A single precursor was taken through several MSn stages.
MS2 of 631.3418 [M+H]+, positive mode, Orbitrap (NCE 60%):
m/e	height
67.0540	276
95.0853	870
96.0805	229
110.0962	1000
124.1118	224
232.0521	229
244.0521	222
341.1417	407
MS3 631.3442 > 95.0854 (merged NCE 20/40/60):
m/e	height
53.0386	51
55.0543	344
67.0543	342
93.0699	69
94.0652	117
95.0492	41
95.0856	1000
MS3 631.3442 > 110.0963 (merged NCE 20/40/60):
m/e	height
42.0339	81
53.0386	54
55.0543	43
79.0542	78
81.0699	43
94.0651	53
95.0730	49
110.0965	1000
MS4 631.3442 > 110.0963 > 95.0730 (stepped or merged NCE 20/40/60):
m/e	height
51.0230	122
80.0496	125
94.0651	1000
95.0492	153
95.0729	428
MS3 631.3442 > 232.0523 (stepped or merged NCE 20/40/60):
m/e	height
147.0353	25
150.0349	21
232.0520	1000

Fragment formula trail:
C32H48FN6O4S+ -(C25H37FN6O4S)-> C7H11+
C32H48FN6O4S+ -(C25H36FN5O4S)-> C7H12N+ -(CH3)-> C6H9N+
C32H48FN6O4S+ -(C21H41N3O2S)-> C11H7FN3O2+
{"formula": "C32H47FN6O4S", "class": "Organic oxygen compounds > Organooxygen compounds > Ethers", "smiles": "CC(C)N(C(=O)c1cc(F)ccc1Oc1cncnc1N1CC2(CCN(CC3CCC(NS(C)(=O)=O)CC3)CC2)C1)C(C)C"}
